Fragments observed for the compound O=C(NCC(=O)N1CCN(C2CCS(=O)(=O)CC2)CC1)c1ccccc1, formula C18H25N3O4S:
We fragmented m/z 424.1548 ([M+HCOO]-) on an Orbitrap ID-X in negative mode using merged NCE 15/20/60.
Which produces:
378.1493 100
44.9976 43
160.0396 36
63.9618 24
116.0499 13
64.9697 7
177.0661 4
203.0818 3
245.1282 2
